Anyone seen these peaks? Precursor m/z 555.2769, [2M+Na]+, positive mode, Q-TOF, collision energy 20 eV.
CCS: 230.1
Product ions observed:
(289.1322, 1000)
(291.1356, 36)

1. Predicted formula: C14H19FN2O2
2. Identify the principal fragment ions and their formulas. 289.1322 C14H19FN2NaO2+
